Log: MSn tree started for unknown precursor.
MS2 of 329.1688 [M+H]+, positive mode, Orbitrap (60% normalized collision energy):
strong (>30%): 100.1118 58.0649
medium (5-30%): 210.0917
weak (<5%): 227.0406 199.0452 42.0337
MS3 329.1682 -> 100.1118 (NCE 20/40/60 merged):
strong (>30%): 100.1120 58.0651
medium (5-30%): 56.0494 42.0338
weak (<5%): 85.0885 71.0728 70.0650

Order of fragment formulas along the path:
C19H25N2OS+ -(C13H11NOS)-> C6H14N+
formula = C19H24N2OS
name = Levomepromazine
smiles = COc1ccc2c(c1)N(CC(C)CN(C)C)c1ccccc1S2
